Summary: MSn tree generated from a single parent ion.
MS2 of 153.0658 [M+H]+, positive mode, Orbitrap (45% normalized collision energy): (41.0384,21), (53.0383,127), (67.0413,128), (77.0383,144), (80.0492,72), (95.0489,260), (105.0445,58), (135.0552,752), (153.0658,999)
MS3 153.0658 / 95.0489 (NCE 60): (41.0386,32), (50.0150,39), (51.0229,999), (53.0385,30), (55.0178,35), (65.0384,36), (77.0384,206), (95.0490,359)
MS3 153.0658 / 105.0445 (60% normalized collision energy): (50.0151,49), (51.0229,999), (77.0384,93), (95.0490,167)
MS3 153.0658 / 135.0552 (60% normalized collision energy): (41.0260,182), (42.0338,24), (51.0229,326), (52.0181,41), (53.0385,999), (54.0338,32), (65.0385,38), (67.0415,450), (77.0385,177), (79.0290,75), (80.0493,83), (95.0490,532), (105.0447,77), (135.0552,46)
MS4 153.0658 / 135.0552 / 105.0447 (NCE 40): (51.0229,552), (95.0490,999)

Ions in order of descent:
C7H9N2O2+, minus CH2N2O gives C6H7O+
C7H9N2O2+, minus CH4O2 gives C6H5N2+
C7H9N2O2+, minus H2O gives C7H7N2O+, minus CH2O gives C6H5N2+
1. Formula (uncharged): C7H8N2O2
2. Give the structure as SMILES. O=C(O)c1n[nH]c2c1CCC2
